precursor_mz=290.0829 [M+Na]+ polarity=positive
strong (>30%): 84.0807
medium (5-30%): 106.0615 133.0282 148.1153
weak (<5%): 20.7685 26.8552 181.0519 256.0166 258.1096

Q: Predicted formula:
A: C13H17NO3S
Q: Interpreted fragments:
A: 106.0615 C5H9NNa+; 84.0807 C5H10N+
Q: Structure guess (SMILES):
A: c1(C)sc(C(=O)N2CCCCC2C(=O)O)cc1C
Q: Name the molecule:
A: 1-(4,5-dimethylthiophene-2-carbonyl)piperidine-2-carboxylic acid
Q: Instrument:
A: Bruker timsTOF Pro 2
Q: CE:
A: 40 eV
Q: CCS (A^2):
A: 173.1
